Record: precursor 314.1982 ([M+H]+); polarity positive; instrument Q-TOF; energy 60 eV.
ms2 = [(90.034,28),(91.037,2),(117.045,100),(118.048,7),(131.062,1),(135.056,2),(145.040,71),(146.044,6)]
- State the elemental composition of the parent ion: C17H24N5O+
- Which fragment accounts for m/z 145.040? C8H5N2O+
- Formula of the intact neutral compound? C17H23N5O
- Groups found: amide; secondary amine; tertiary amine; benzene ring; piperidine; piperazine; pyrazole
- Structure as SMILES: O=C(c1cccc2[nH]ncc12)N1CCCC(N2CCNCC2)C1
- What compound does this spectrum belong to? 4-[3-(piperazin-1-yl)piperidine-1-carbonyl]-1H-indazole
